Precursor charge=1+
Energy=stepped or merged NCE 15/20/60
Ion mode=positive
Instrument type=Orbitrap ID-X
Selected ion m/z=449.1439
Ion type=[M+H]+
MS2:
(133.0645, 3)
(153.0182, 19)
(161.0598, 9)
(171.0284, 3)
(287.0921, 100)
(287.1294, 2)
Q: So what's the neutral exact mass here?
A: 448.1369
Q: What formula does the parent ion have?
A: C22H25O10+
Q: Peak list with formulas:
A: 287.0921 C16H15O5+, 161.0598 C10H9O2+, 153.0182 C7H5O4+, 133.0645 C9H9O+
Q: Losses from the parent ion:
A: C6H10O5 (an anhydrohexose) to 287.0921
Q: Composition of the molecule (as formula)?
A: C22H24O10
Q: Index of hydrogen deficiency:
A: 11
Q: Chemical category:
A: Flavonoids / Flavonoid glycosides
Q: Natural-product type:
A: Shikimates and Phenylpropanoids; Flavonoids
Q: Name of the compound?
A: Isosakuranin
Q: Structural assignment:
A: COc1ccc(C2CC(=O)c3c(O)cc(OC4OC(CO)C(O)C(O)C4O)cc3O2)cc1
